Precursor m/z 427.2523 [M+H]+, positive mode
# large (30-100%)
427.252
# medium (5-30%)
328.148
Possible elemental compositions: C24H34N4OS (-0.7 ppm), C16H38N6O3S2 (+0.8 ppm), C15H33F2N8O2P (+4.2 ppm); 41 CHNOPSFCl formulas within 5 ppm. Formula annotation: C24H34N4OS. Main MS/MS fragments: 328.148 C18H22N3OS+. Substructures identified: amide, tertiary amine, benzene ring, piperidine, piperazine, thiazole. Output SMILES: CC1CCN(Cc2csc(N3CCN(C(=O)CCCc4ccccc4)CC3)n2)CC1. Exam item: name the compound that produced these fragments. 1-(4-{4-[(4-METHYLPIPERIDIN-1-YL)METHYL]-1,3-THIAZOL-2-YL}PIPERAZIN-1-YL)-4-PHENYLBUTAN-1-ONE. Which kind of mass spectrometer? Orbitrap ID-X. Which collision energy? NCE 20.
